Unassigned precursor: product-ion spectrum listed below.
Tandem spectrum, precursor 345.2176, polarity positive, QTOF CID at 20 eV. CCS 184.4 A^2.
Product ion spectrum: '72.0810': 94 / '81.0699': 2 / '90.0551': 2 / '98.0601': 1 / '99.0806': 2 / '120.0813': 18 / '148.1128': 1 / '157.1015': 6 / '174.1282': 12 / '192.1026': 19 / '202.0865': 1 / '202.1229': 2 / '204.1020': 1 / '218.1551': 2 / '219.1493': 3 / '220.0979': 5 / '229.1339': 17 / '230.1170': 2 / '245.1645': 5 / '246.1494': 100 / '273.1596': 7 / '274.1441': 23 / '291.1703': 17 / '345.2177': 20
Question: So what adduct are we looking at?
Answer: [M+H]+
Question: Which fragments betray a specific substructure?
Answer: 120.0813 = phenylalanine immonium
Question: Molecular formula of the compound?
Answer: C20H28N2O3
Question: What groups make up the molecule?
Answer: amide, benzene ring, pyrrolidine
Question: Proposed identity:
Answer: 2-(cyclopropylmethoxy)-N-[1-oxo-3-phenyl-1-(pyrrolidin-1-yl)propan-2-yl]propanamide
Question: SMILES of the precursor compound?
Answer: CC(OCC1CC1)C(=O)NC(Cc1ccccc1)C(=O)N1CCCC1
